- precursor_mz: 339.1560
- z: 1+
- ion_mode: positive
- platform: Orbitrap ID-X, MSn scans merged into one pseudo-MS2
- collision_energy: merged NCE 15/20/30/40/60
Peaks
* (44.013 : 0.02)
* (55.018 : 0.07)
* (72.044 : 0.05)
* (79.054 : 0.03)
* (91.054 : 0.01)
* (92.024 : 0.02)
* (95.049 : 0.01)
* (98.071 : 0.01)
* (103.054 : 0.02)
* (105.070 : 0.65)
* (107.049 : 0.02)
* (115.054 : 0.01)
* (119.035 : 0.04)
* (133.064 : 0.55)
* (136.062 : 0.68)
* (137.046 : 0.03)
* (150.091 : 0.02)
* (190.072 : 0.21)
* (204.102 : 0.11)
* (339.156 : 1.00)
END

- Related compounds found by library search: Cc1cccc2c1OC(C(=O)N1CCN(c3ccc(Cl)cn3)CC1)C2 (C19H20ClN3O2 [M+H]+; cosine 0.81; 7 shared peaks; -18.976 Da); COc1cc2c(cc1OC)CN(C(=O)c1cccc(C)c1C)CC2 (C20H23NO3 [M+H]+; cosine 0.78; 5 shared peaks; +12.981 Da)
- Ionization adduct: [M+H]+
- Which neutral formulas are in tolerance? C9H19F5N6O2 (-0.7 ppm), C17H18N6O2 (-1.2 ppm), C22H20F2O (+1.5 ppm); 27 CHNOPSFCl formulas within 5 ppm
- Suggest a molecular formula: C17H18N6O2
- Informative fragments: 136.062 = protonated adenine
- Best-matching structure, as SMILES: c1cccc2c1CC(NC(=O)CCn1cnc3c(N)ncnc31)CO2
